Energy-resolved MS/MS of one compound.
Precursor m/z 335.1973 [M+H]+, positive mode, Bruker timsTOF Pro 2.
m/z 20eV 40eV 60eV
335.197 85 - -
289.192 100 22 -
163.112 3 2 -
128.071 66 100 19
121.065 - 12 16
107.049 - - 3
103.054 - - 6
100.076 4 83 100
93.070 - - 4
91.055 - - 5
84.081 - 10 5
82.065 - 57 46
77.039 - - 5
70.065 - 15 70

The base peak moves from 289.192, C17H25N2O2+, at the lowest energy to 100.076, C5H10NO+, at the highest.
What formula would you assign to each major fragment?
289.192 C17H25N2O2+, 128.071 C6H10NO2+, 121.065 C8H9O+, 100.076 C5H10NO+, 84.081 C5H10N+, 82.065 C5H8N+, 70.065 C4H8N+
Based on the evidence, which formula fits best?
C18H26N2O4
Assigned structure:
CC(C)Oc1ccc(CCNC(=O)CN2CCCC2C(=O)O)cc1
